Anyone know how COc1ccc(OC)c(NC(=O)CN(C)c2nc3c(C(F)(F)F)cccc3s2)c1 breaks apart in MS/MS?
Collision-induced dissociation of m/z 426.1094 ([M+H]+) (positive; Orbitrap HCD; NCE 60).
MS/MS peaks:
[162.0006 7]
[180.0112 25]
[184.0025 16]
[198.0181 3]
[202.0130 3]
[204.0087 2]
[225.0292 27]
[245.0352 100]
